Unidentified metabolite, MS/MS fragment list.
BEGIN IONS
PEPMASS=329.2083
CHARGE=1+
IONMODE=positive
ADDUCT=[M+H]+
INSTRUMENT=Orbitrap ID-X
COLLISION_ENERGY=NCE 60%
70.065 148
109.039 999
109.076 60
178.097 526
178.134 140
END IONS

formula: C17H24N6O
smiles: Cc1cc(N2CCN(C(=O)c3ccnn3C)CC2)nc(C(C)C)n1
